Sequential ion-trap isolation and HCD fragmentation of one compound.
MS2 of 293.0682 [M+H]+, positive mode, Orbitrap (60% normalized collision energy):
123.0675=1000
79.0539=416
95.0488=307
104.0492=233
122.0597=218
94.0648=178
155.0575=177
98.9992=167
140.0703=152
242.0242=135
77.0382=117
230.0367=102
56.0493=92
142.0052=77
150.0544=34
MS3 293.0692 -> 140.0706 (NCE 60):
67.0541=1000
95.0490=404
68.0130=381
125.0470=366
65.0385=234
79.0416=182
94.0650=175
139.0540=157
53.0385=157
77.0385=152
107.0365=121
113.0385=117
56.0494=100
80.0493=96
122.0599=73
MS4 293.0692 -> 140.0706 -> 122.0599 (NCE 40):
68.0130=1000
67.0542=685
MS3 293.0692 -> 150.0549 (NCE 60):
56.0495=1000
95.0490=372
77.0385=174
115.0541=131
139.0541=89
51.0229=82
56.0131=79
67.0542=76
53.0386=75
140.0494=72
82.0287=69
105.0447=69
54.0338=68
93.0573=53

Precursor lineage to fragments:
C14H14ClN2O3+ -(C6H6ClNO)-> C8H8NO2+
Molecular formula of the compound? C14H13ClN2O3
Give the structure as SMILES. CCc1cc(C(=O)Nc2ccc(Cl)cc2O)cc(=O)[nH]1
